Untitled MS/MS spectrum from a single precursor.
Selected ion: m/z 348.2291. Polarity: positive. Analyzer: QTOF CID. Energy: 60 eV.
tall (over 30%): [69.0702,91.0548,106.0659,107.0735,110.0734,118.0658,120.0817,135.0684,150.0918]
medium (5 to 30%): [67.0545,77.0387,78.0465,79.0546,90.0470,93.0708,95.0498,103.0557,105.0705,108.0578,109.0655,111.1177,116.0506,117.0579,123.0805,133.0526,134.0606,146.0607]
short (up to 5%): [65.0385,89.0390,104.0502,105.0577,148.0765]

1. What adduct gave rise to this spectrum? [M+H]+
2. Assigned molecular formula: C19H29N3O3
3. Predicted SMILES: COCC(=O)Nc1cccc(CNC(=O)NCC2CCC(C)CC2)c1
4. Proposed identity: 2-methoxy-N-{3-[({[(4-methylcyclohexyl)methyl]carbamoyl}amino)methyl]phenyl}acetamide
